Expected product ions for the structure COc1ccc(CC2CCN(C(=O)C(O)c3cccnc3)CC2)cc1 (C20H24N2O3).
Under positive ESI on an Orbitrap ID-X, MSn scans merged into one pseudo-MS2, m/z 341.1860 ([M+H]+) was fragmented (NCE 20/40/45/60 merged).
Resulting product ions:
# strong (over 30%)
108.044 [C6H6NO+] 341.186 [C20H25N2O3+]
# medium (5 to 30%)
53.039 [C4H5+] 80.049 [C5H6N+] 98.096 [C6H12N+] 109.052 [C6H7NO+] 121.065 [C8H9O+] 206.154 [C13H20NO+] 234.149 [C14H20NO2+] 295.181 [C19H23N2O+]
# weak (up to 5%)
79.042 [C5H5N+] 92.049 [C6H6N+] 96.044 [C5H6NO+] 110.060 [C6H8NO+] 147.080 [C10H11O+] 204.138 [C13H18NO+]
